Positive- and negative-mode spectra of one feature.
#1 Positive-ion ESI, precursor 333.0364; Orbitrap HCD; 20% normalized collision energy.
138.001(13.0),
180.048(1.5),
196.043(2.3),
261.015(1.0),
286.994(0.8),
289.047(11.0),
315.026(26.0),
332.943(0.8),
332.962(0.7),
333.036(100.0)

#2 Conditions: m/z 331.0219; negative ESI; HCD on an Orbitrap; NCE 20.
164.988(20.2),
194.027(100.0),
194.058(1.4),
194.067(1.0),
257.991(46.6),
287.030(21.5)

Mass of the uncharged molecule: 332.0291 from 333.0364 as [M+H]+, 332.0292 from 331.0219 as [M-H]-.
{"formula": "C15H12N2O3S2", "smiles": "c1(OCC)ccc2nc(Sc3ncccc3C(=O)O)sc2c1", "name": "2-[(6-ethoxy-1,3-benzothiazol-2-yl)sulfanyl]nicotinic acid"}
